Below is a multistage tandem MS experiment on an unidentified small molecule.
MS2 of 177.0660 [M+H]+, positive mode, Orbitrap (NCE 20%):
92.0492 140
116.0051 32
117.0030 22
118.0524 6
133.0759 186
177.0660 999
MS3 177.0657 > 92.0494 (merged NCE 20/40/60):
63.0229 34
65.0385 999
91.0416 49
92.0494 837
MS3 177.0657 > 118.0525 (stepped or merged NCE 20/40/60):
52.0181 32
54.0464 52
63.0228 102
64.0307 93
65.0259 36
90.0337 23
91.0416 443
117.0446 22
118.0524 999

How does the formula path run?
C9H9N2O2+ -(C2H3O2)-> C7H6N2+
{"formula": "C9H8N2O2", "smiles": "Cn1nc2ccccc2c1C(=O)O"}
